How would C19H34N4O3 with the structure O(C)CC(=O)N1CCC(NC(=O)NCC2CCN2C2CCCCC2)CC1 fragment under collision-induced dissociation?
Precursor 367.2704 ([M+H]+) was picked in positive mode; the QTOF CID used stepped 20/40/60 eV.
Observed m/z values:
x <- c(70.065, 83.085, 112.113, 152.144, 173.129, 195.150, 199.108, 256.166, 367.271)
ab <- c(3, 19, 76, 6, 8, 7, 6, 21, 100)
ann <- c("C4H8N+", "C6H11+", "C7H14N+", "C10H18N+", "C8H17N2O2+", "C11H19N2O+", "C9H15N2O3+", "C12H22N3O3+", "C19H35N4O3+")
CCS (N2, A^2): 187.2
